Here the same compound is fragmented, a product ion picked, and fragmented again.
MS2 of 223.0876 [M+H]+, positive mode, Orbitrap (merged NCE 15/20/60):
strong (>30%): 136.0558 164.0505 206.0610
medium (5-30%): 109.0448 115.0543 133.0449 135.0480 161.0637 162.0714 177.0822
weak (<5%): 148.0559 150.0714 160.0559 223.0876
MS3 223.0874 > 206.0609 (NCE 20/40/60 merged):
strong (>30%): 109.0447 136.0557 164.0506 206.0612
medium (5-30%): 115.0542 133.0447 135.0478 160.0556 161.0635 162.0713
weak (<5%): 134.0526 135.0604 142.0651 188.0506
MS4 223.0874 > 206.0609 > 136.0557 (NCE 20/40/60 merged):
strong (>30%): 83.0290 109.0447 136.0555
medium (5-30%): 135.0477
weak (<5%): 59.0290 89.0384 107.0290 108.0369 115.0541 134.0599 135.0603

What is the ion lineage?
C11H12FN2O2+ -(H3N)-> C11H9FNO2+ -(C3H2O2)-> C8H7FN+
1. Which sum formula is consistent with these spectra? C11H11FN2O2
2. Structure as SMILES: NC(Cc1c[nH]c2cc(F)ccc12)C(=O)O
3. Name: 6-Fluoro-DL-tryptophan
